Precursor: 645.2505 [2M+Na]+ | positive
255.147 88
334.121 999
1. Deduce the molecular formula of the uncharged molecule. C14H21N3O3S
2. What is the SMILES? O=S(N)(=O)N1CCc2ccc(NC(=O)C(CC)CC)cc21
3. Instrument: Bruker timsTOF Pro 2
4. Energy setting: 40 eV
5. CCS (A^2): 235.0
